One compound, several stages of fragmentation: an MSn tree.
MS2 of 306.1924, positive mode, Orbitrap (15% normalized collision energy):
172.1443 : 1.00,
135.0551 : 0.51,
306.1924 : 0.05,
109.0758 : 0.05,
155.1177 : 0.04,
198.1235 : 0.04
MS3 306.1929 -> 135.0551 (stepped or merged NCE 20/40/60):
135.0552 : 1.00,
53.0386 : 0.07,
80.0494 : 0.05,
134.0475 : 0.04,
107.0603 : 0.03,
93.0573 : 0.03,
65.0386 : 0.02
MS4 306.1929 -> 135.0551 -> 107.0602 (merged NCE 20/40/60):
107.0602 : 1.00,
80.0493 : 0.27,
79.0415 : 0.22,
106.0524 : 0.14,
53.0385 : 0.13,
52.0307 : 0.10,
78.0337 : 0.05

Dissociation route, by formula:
C15H24N5O2+ -(C8H17N3O)-> C7H7N2O+ -(CO)-> C6H7N2+
{"adduct": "[M+H]+", "formula": "C15H23N5O2", "smiles": "CNC(=O)CN1CCC(NC(=O)Nc2ccnc(C)c2)CC1"}
